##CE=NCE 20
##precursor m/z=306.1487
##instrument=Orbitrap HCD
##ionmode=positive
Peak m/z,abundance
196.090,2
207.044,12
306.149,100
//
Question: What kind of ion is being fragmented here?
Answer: [M+H]+
Question: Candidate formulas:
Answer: C12H20F5NO2 (0.0 ppm), C20H19NO2 (-0.5 ppm), C13H16FN7O (+4.5 ppm), C8H22F2N5O3P (-4.6 ppm); 15 CHNOPSFCl formulas within 5 ppm
Question: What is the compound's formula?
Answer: C20H19NO2
Question: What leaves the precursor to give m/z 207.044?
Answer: C6H13N
Question: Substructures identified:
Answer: amide; ketone; benzene ring; piperidine
Question: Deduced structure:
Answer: CC1CCN(C(=O)c2ccc3c(c2)C(=O)c2ccccc2-3)CC1
